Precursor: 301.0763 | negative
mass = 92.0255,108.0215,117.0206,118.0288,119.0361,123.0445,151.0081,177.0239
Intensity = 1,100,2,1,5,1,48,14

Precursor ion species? [M-H]-
Which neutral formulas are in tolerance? C14H14N4O2S (-0.6 ppm), C9H15ClN8S (+2.3 ppm), C11H15FN4O3S (-4.3 ppm); 26 CHNOPSFCl formulas within 5 ppm
Proposed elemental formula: C14H14N4O2S
Total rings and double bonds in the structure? 10
Classification: Imidazopyrimidines
Output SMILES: COc1ccc(OCCSc2ncnc3nc[nH]c23)cc1
What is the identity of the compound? 6-[2-(4-methoxyphenoxy)ethylsulfanyl]-7H-purine
Which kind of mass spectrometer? Orbitrap ID-X
CE: NCE 60%
